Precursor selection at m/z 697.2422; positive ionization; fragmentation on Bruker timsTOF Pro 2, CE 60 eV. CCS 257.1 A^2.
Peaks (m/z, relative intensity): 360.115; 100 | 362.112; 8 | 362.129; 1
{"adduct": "[2M+Na]+", "formula": "C16H20FN3O2S", "rdbe": "8"}
